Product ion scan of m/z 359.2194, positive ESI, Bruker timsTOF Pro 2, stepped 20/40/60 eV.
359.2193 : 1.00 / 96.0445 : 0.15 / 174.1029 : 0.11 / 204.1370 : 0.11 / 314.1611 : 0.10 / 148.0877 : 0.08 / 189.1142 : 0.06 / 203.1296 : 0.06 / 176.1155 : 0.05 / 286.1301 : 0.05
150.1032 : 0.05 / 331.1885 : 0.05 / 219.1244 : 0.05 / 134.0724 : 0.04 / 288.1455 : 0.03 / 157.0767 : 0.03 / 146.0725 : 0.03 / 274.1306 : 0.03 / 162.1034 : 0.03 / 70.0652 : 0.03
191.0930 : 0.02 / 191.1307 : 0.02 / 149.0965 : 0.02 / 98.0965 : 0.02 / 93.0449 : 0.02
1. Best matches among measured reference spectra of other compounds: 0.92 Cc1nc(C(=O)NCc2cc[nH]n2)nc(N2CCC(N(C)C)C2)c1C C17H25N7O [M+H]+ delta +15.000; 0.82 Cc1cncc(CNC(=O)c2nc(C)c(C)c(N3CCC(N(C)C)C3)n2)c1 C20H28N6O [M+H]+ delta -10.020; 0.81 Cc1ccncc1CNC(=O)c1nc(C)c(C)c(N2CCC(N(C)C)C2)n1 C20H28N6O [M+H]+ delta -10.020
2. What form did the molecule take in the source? [M+H]+
3. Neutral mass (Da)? 358.2117
4. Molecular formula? C18H26N6O2
5. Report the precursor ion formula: C18H27N6O2+
6. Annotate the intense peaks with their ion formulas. 314.1611 C16H20N5O2+, 286.1301 C14H16N5O2+, 203.1296 C11H15N4+, 189.1142 C10H13N4+, 174.1029 C10H12N3+, 150.1032 C8H12N3+, 148.0877 C8H10N3+, 96.0445 C5H6NO+
7. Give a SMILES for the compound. Cc1cc(CNC(=O)c2nc(C)c(C)c(N3CCC(N(C)C)C3)n2)on1
